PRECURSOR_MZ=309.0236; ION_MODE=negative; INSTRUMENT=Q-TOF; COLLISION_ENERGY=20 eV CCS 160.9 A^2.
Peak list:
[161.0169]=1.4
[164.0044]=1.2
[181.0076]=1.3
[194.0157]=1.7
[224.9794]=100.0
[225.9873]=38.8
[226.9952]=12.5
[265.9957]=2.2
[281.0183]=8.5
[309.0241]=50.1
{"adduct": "[M-H]-", "formula": "C10H10N6O2S2", "smiles": "Cn1nnnc1SCC1=Nc2ccccc2S(=O)(=O)N1"}
